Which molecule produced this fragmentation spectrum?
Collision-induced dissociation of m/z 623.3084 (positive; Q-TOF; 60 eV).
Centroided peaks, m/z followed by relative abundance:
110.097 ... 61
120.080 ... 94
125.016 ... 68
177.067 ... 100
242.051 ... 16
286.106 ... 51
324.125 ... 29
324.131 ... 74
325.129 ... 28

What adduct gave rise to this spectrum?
[2M+Na]+
Identify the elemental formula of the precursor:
C32H40N8NaO4+
What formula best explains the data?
C16H20N4O2
Annotation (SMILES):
Cc1ccccc1-c1nc(CNC(=O)NC2CC(C)C2)no1
